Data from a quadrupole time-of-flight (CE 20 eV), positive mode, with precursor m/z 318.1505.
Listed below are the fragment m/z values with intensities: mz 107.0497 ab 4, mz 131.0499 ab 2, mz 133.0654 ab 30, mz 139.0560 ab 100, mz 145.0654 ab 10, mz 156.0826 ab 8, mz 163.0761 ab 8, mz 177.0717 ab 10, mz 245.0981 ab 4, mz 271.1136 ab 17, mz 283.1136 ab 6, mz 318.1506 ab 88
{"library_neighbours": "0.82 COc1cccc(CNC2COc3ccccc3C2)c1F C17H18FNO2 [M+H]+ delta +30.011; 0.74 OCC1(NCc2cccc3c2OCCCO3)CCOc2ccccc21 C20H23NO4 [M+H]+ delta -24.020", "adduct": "[M+H]+", "neutral_mass": "317.1427", "formula": "C18H20FNO3", "fragments": "283.1136 C18H16FO2+; 271.1136 C17H16FO2+; 177.0717 C11H10FO+; 156.0826 C8H11FNO+; 139.0560 C8H8FO+", "rdbe": "9", "smiles": "COc1cccc(CNC2(CO)COc3ccccc3C2)c1F"}
